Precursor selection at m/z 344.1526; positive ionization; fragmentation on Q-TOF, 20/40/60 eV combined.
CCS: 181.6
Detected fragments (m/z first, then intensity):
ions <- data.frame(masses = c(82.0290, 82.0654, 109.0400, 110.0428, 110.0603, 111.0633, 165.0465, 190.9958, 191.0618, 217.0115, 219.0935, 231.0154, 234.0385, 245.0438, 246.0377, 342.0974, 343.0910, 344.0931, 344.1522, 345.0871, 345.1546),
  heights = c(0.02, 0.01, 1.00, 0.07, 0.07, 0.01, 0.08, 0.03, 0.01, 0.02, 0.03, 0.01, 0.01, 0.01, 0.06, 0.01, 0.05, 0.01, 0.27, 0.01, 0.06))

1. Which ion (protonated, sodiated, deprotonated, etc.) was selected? [M+H]+
2. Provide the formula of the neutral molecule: C17H18FN5O2
3. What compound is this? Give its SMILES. Cn1cc(C(=O)NC2CCN(c3nc4c(F)cccc4o3)CC2)cn1
4. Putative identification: N-[1-(4-fluoro-1,3-benzoxazol-2-yl)piperidin-4-yl]-1-methyl-1H-pyrazole-4-carboxamide
